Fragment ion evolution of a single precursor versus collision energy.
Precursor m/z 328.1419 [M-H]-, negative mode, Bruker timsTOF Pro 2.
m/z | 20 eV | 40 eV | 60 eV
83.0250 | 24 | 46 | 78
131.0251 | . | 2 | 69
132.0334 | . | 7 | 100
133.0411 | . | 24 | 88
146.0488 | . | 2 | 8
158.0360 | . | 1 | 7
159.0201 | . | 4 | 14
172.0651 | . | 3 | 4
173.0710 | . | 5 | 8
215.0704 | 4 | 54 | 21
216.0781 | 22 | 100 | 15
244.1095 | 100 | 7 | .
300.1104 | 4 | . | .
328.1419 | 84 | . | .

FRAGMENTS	244.1095 C13H14N3O2-, 216.0781 C11H10N3O2-, 159.0201 C8H3N2O2-, 133.0411 C7H5N2O-, 131.0251 C7H3N2O-, 83.0250 C3H3N2O-
FORMULA	C16H19N5O3
SMILES	CCOc1nc2cc(C(=O)NC(C)(C)c3noc(C)n3)ccc2[nH]1
